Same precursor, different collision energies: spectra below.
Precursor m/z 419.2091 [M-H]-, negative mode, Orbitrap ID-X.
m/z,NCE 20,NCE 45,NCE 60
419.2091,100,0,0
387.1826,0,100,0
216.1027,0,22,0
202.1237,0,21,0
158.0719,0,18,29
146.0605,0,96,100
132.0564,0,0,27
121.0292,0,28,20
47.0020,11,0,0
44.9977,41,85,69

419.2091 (C24H27N4O3-) dominates at low energy and 146.0605 (C9H8NO-) at high energy.
{"formula": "C24H28N4O3", "smiles": "COCCn1c(NC(=O)C2(C)CCCN(C(=O)c3ccccc3)C2)nc2ccccc21"}
